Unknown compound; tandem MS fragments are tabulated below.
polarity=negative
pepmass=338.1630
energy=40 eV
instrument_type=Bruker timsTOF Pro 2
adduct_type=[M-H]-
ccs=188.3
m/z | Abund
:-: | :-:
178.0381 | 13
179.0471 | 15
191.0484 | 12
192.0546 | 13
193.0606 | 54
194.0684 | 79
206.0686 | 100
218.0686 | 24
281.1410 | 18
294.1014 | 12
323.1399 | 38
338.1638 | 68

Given [M-H]-, one obtains M = 338.1630 + 1.0073 = 339.1703 Da.
At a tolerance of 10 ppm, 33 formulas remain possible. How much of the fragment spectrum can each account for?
C13H24F3N5S -0.5 ppm, 97%
C15H22FN5O3 -1.2 ppm, 97%
C18H21N5O2 +2.2 ppm, 100%
C18H21N5O2 was retained as the molecular formula: +2.2 ppm, RDBE 11, best fragment agreement.
Explained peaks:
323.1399 C17H17N5O2-, loss of a methyl radical (CH3)
294.1014 C15H12N5O2-, loss of C3H8
218.0686 C9H8N5O2-, loss of C9H12
206.0686 C8H8N5O2-, loss of C10H12
194.0684 C7H8N5O2-, loss of C11H12
193.0606 C7H7N5O2-, loss of C11H13
192.0546 C7H6N5O2-, loss of C11H14
178.0381 C6H4N5O2-, loss of C12H16
It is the C18H21N5O2 compound drawn as Cn1c(=O)c2[nH]c(N3CCCC(c4ccccc4)C3)nc2n(C)c1=O.
